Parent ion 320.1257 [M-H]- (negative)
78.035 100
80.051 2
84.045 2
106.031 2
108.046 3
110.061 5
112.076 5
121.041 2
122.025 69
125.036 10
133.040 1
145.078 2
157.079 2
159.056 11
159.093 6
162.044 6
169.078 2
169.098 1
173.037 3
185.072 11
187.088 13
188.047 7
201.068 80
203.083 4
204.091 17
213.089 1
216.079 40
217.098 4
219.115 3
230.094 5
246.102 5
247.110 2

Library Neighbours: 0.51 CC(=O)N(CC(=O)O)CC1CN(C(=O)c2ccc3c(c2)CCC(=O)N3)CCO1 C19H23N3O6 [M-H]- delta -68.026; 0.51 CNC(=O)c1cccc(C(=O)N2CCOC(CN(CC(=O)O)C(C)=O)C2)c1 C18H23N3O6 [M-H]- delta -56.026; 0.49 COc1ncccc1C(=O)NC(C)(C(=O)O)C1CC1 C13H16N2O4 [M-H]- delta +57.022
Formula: C15H19N3O5
Fragments: 201.068 C11H9N2O2-, 122.025 C6H4NO2-, 78.035 C5H4N-
Smiles: CNC(=O)C1(COC)CCCN1C(=O)c1ccc(C(=O)O)nc1
Instrument: Bruker timsTOF Pro 2
Collision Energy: 40 eV
Ccs: 186.6
